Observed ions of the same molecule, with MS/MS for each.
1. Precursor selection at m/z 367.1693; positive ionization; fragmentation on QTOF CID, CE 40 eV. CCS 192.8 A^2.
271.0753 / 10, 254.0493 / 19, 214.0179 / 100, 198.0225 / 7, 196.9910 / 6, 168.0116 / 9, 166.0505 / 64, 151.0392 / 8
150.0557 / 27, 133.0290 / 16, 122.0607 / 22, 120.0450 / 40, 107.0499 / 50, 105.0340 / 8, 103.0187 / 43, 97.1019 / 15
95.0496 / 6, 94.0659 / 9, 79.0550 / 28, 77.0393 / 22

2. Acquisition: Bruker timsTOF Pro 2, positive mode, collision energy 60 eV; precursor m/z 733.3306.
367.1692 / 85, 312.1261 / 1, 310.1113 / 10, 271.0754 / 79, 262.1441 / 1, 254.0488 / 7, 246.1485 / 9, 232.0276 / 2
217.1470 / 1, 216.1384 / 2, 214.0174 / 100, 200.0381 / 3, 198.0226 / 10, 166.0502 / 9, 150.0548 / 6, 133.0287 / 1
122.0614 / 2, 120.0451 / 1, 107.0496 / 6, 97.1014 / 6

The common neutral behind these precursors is 366.1620 from 367.1693 as [M+H]+; 366.1617 from 733.3306 as [2M+H]+.
Question: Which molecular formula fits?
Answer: C18H26N2O4S
Question: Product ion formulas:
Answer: from the [M+H]+ precursor, 214.0179 C8H8NO4S+; 120.0450 C7H6NO+; 107.0499 C7H7O+; 103.0187 C7H3O+; 79.0550 C6H7+
Question: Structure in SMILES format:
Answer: COc1ccc(C(=O)NC2CCCC2(C)C)cc1S(=O)(=O)NC1CC1
